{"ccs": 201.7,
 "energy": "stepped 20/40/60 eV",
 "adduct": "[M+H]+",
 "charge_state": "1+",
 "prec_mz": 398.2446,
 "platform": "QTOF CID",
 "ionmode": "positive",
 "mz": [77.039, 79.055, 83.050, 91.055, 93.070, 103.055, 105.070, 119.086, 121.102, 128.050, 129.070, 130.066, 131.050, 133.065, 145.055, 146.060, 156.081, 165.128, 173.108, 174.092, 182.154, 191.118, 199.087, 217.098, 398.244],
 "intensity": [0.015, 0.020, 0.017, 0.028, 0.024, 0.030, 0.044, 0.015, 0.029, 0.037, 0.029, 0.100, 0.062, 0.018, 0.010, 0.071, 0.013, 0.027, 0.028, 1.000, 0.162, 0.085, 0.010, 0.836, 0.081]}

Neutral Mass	397.2365
Formula	C23H31N3O3
Groups	lactam; urea; benzene ring
Smiles	N(CCN1CCc2ccccc2C1=O)C(=O)N1CC2(CCC2)C1C1CCOCC1
